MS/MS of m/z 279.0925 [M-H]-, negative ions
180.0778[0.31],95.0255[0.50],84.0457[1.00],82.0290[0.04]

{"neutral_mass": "280.0994", "formula": "C12H16N4O2S", "fragments": "95.0255 C4H3N2O-, 84.0457 C4H6NO-, 82.0290 C4H4NO-", "smiles": "O=C(CCN1CCCC1=O)Nc1nc(C2CC2)ns1", "instrument": "Bruker timsTOF Pro 2", "collision_energy": "60 eV", "ccs": "168.5"}
